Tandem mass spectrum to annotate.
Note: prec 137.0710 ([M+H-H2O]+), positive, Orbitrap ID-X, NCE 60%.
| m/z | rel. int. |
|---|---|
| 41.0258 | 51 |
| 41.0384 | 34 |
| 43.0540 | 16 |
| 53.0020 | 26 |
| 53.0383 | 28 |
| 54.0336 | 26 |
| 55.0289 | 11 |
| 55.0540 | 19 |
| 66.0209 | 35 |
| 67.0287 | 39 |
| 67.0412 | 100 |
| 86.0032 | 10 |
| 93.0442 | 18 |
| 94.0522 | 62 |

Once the [M+H-H2O]+ adduct is accounted for, M = 137.0710 + 17.0033 = 154.0743 Da.
At 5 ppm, C7H10N2O2 stands as the lone formula (error +0.4 ppm, RDBE 4).
Diagnostic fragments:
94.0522 C5H6N2+, loss of C2H3O
93.0442 C5H5N2+, loss of C2H4O
67.0287 C3H3N2+, loss of C4H6O
66.0209 C3H2N2+, loss of C4H7O
43.0540 C3H7+, loss of C4H2N2O
41.0384 C3H5+, loss of C4H4N2O
Fragment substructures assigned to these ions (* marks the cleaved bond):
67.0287 *c1cc(*)[nH]n1
66.0209 *c1cc(*)[nH]n1
Formula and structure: C7H10N2O2; c1c(C(=O)O)n[nH]c1C(C)C
